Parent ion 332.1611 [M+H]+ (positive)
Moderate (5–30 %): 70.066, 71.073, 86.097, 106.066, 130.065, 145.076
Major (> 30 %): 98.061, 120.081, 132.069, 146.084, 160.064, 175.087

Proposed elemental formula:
C17H21N3O4
Degree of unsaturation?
9
Inferred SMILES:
COC(=O)NC(C(=O)Nc1cccc(-c2ncco2)c1C)C(C)C
Instrument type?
Bruker timsTOF Pro 2
Energy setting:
60 eV
Collision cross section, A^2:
172.2
